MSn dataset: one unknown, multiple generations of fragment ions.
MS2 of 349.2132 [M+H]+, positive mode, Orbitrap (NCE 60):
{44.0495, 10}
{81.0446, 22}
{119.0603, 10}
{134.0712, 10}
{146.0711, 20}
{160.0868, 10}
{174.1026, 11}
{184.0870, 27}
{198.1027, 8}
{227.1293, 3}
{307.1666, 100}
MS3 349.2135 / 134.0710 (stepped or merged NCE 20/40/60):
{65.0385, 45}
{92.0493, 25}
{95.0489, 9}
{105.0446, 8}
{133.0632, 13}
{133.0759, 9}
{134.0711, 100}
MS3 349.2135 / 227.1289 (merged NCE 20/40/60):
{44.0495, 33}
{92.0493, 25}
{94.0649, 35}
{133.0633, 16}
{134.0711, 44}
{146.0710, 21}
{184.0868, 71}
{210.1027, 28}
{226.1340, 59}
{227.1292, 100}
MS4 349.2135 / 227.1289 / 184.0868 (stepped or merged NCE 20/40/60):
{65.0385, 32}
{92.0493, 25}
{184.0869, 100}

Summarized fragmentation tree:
C20H25N6+, minus C13H17N3 gives C7H8N3+
C20H25N6+, minus C7H10N2 gives C13H15N4+, minus C2H5N gives C11H10N3+
FORMULA	C20H24N6
SMILES	CC(C)n1c(N2CC3CN(c4ccncn4)CC3C2)nc2ccccc21
